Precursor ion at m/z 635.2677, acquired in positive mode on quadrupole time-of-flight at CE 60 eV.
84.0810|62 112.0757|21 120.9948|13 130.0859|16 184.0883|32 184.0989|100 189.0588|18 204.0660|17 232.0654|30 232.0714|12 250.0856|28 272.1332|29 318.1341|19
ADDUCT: [2M+H]+
FORMULA: C14H23NO5S
SMILES: CC1(C(=O)O)CCN(C(=O)CCS(=O)(=O)C2CCCC2)C1
